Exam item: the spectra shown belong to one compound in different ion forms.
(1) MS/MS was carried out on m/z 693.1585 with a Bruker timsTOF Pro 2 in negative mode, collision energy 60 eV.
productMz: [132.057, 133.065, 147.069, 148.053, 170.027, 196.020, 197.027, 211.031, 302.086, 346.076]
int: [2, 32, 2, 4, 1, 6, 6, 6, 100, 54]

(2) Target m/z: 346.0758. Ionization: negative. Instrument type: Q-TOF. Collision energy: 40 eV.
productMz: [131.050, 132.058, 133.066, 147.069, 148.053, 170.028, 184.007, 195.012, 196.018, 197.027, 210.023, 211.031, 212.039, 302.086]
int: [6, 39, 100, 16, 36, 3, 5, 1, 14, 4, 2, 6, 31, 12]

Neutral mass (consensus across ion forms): 347.0829 from 693.1585 as [2M-H]-, 347.0831 from 346.0758 as [M-H]-
Formula	C17H17NO5S
Fragments	from the [M-H]- precursor, 302.086 C16H16NO3S-, 212.039 C9H10NO3S-, 211.031 C9H9NO3S-, 133.066 C9H9O-, 132.058 C9H8O-
Smiles	O=C(O)c1cccc(CNS(=O)(=O)c2ccc3c(c2)CCCO3)c1
